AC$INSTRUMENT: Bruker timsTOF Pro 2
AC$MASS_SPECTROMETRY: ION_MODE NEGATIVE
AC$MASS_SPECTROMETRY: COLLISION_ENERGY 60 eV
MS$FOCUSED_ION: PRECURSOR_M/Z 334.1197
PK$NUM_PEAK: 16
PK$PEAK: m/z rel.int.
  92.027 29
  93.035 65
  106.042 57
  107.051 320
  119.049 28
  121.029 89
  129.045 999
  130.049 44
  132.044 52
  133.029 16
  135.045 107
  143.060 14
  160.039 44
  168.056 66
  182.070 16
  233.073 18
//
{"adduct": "[M-H]-", "formula": "C19H17N3O3", "smiles": "c1cnc2ccncc2c1C(=O)N1CCOC(c2cccc(O)c2)C1"}
